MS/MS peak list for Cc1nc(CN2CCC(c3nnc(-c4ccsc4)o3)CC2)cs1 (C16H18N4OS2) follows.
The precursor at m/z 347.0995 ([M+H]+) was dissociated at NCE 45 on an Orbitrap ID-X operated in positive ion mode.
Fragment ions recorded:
tall, above 30% of base peak: 112.021 [C5H6NS+]. medium, 5-30%: 70.995 82.065 [C5H8N+] 130.032. short, below 5%: 108.068 [C6H8N2+] 347.100 [C16H19N4OS2+].
